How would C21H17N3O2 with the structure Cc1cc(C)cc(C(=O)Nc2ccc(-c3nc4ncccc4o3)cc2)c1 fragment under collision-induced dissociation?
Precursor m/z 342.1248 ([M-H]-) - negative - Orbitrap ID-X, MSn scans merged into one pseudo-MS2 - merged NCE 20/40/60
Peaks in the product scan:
MINOR (below 5%): 115.0303,116.0143,117.0459,219.0928,221.1084. INTERMEDIATE (5-30%): 41.9984,118.0299,342.1246. DOMINANT (above 30% of base peak): 143.0251,249.1033.
